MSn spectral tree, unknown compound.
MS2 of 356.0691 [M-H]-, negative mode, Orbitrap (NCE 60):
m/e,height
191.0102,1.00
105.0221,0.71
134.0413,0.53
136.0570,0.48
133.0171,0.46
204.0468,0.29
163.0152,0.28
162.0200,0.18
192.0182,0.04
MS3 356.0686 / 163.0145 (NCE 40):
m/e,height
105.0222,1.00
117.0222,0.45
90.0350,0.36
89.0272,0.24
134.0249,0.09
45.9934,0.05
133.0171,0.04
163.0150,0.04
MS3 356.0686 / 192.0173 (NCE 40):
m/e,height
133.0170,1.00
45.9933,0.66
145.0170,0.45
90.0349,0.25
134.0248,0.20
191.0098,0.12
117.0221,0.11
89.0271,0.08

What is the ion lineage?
C17H11FN3O5-, minus C10H8FNO2 gives C7H3N2O3-
C17H11FN3O5-, minus C9H7FNO gives C8H4N2O4-
- Best-fit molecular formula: C17H12FN3O5
- SMILES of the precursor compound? c12cc([N+](=O)[O-])ccc1n(CC(=O)N1CCc3ccc(F)cc31)c(=O)o2
